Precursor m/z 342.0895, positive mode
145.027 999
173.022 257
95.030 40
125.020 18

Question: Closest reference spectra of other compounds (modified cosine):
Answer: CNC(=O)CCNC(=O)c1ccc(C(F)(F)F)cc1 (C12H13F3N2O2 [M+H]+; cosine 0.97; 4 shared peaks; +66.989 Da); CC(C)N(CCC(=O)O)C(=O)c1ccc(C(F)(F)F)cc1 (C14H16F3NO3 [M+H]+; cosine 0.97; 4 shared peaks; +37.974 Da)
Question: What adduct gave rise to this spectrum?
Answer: [M+H]+
Question: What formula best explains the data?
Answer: C15H14F3N3OS
Question: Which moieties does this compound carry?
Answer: amide; benzene ring; piperazine; thiazole; trifluoromethyl
Question: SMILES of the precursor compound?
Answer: O=C(c1ccccc1C(F)(F)F)N1CCN(c2nccs2)CC1
Question: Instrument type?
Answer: Bruker timsTOF Pro 2
Question: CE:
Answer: 60 eV
Question: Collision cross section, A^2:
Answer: 171.6
